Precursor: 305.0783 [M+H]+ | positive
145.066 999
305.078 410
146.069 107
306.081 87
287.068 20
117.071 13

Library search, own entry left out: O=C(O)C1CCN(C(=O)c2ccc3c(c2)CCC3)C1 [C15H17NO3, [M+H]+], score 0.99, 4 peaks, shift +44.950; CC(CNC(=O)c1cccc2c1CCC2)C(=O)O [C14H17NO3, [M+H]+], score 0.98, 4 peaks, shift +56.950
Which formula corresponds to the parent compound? C15H16N2OS2
Inferred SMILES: CSc1sc(NC(=O)c2ccc3c(c2)CCC3)nc1C
Compound: N-[4-methyl-5-(methylsulfanyl)-1,3-thiazol-2-yl]-2,3-dihydro-1H-indene-5-carboxamide
MS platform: Bruker timsTOF Pro 2
Which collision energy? 20 eV
Collision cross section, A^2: 174.6
